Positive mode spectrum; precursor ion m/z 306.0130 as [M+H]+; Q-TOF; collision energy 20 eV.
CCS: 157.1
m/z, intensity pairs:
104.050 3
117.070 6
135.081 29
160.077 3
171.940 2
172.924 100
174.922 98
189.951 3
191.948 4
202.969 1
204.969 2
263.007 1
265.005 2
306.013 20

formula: C14H12BrNO2
smiles: O=C(NC1(c2ccccc2)CC1)c1occc1Br
